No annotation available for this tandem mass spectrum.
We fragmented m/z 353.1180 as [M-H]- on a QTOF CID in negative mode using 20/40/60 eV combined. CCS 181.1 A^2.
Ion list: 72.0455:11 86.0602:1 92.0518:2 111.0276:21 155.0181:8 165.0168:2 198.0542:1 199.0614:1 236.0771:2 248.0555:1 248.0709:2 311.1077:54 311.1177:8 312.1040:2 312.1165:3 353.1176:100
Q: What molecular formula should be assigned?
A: C16H22N2O5S
Q: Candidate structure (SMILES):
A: N(CC(=O)O)(CC1CN(C(=O)c2cc(C)c(C)s2)CCO1)C(C)=O
